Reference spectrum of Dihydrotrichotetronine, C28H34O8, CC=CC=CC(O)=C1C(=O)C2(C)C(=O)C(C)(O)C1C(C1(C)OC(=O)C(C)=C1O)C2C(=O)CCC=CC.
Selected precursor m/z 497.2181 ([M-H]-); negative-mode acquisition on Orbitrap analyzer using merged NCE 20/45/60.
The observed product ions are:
83.0499/5%;99.0448/27%;109.0656/16%;111.0449/6%;121.0656/8%;127.0399/30%;135.0450/18%;135.0813/5%;149.0605/6%;153.0555/8%;165.0919/5%;191.0710/10%;205.1228/10%;217.0863/6%;217.1229/7%;219.1020/6%;231.1383/7%;247.0968/12%;249.1124/33%;497.2160/100%
